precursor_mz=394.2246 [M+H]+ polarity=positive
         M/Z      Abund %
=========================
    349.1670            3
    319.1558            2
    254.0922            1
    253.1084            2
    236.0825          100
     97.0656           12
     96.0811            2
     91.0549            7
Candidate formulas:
C11H30ClF2N9O2 (-1.5 ppm), C22H27N5O2 (+2.2 ppm), C14H31N7O4S (+3.8 ppm), C19H33F2NO3S (+6.1 ppm), C16H31F4NO5 (+8.9 ppm); 45 CHNOPSFCl formulas within 10 ppm
Composition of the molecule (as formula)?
C22H27N5O2
Q: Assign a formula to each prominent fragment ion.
236.0825 C14H10N3O+; 97.0656 C6H9O+; 91.0549 C7H7+
Present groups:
amide; tertiary amine; benzene ring; pyridine; pyrazole
Candidate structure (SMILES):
CN(C)C1(CNC(=O)c2cnc3c(cnn3Cc3ccccc3)c2)CCOCC1
Which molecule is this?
1-benzyl-N-{[4-(dimethylamino)oxan-4-yl]methyl}-1H-pyrazolo[3,4-b]pyridine-5-carboxamide
MS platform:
Bruker timsTOF Pro 2
CE:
40 eV
CCS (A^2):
206.8
